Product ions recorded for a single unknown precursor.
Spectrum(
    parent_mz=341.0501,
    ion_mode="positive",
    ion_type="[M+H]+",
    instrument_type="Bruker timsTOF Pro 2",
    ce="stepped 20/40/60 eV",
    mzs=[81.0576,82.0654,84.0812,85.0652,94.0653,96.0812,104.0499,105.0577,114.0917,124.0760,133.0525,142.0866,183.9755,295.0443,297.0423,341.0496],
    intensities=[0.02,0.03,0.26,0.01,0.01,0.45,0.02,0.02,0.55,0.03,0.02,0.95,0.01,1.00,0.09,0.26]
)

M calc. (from [M+H]+): 341.0501 - 1.0073 = 340.0428 Da
Allowing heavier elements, C14H17BrN2O3 fits at +1.7 ppm (RDBE 7).
Observed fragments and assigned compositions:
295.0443 C13H16BrN2O+, loss of formic acid (or H2O + CO) (CH2O2)
142.0866 C7H12NO2+, loss of C7H6BrNO
124.0760 C7H10NO+, loss of C7H8BrNO2
114.0917 C6H12NO+, loss of C8H6BrNO2
96.0812 C6H10N+, loss of C8H8BrNO3
84.0812 C5H10N+, loss of C9H8BrNO3
82.0654 C5H8N+, loss of C9H10BrNO3
What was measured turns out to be CC1(C(=O)O)CCCN1CC(=O)Nc1ccc(Br)cc1, i.e. C14H17BrN2O3.
Spatial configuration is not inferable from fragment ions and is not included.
